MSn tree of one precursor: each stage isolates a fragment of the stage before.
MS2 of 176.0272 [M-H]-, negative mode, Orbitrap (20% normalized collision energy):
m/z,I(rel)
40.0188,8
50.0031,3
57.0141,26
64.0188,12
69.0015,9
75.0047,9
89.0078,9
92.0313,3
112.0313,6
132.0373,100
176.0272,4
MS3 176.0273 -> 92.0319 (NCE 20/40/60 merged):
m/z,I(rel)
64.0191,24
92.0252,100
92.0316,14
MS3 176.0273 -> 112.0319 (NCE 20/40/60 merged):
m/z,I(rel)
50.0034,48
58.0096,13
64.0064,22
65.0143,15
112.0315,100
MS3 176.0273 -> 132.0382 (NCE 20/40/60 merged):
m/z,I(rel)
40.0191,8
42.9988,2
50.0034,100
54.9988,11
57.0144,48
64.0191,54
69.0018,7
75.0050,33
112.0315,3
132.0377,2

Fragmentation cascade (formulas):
C5H4F2N3O2- -(CHFO2)-> C4H3FN3-
C5H4F2N3O2- -(CO2)-> C4H4F2N3-
Assigned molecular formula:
C5H5F2N3O2
Give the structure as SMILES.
Cn1nnc(C(=O)O)c1C(F)F
Best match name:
5-(difluoromethyl)-1-methyl-1H-1,2,3-triazole-4-carboxylic acid
